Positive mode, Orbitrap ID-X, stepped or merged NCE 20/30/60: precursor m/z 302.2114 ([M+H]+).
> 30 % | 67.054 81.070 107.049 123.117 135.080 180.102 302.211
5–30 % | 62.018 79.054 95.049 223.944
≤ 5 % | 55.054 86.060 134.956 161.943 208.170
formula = C19H27NO2
smiles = CCC(Oc1ccccc1)C(=O)NC(C)C1CC2CCC1C2
